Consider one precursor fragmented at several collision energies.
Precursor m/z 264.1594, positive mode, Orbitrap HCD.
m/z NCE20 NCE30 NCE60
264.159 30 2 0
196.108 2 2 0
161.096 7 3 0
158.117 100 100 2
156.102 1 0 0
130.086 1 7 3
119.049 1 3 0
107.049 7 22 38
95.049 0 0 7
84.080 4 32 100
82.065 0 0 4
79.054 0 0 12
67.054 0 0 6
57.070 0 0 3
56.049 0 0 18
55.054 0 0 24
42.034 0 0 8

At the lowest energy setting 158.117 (C8H16NO2+) is the base peak; at the highest, 84.080 (C5H10N+) is.
Q: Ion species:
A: [M+H]+
Q: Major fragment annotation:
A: 158.117 C8H16NO2+, 107.049 C7H7O+, 84.080 C5H10N+, 79.054 C6H7+, 56.049 C3H6N+, 55.054 C4H7+
Q: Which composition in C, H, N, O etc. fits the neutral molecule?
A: C15H21NO3
Q: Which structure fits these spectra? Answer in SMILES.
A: CCOC(=O)CN1Cc2ccccc2OC(C)(C)C1
Q: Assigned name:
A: ethyl 2-(2,2-dimethyl-2,3,4,5-tetrahydro-1,4-benzoxazepin-4-yl)acetate
